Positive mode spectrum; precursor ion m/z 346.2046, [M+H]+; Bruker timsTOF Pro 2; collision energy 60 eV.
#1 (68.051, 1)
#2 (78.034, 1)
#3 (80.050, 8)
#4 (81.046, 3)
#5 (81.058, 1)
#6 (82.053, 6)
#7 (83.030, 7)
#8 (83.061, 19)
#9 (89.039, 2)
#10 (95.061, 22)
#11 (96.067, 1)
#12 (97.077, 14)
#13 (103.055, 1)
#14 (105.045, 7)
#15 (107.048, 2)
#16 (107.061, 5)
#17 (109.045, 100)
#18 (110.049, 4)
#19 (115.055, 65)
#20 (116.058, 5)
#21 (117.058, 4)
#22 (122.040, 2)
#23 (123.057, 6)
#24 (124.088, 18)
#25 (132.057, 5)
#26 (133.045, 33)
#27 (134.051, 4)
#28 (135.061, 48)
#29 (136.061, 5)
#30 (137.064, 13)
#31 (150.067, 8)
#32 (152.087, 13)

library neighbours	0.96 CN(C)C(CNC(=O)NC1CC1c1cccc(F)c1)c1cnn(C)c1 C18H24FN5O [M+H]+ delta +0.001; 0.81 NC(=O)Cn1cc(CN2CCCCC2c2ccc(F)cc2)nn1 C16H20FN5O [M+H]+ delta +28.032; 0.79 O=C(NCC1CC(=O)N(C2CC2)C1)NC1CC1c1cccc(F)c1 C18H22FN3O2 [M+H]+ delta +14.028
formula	C18H24FN5O
diagnostic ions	109.045 = fluorobenzyl
smiles	CN(C)C(CNC(=O)NC1CC1c1ccc(F)cc1)c1cnn(C)c1
